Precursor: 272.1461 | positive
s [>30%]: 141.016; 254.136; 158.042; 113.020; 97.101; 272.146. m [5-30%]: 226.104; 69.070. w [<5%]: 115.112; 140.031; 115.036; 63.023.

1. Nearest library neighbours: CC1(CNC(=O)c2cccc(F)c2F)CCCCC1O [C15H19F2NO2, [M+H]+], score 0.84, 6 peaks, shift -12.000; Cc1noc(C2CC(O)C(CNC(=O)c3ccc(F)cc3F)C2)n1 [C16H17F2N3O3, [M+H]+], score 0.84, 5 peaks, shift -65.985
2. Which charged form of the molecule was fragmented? [M+H]+
3. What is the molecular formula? C14H19F2NO2
4. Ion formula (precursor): C14H20F2NO2+
5. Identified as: 3,4-difluoro-N-(1-hydroxy-4,4-dimethylpentan-3-yl)benzamide
6. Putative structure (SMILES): CC(C)(C)C(CCO)NC(=O)c1ccc(F)c(F)c1
7. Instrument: Bruker timsTOF Pro 2
8. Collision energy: stepped 20/40/60 eV
9. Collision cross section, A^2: 160.4
